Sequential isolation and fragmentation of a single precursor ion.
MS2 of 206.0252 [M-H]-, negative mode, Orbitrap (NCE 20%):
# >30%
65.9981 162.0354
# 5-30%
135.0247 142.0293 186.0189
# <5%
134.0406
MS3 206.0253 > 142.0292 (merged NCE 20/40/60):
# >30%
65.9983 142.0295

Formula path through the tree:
C10H5FNO3- -(CHFO2)-> C9H4NO-
Formula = C10H6FNO3
Smiles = O=C(O)c1cnoc1-c1ccccc1F
